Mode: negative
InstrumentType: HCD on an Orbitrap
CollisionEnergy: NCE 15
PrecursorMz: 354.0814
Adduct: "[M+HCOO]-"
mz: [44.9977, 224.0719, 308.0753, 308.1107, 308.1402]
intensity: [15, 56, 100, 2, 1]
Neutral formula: C15H16FNO3S
Suggested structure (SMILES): OC(C)(CNC(=O)c1ccc(OC)c(F)c1)c1cccs1
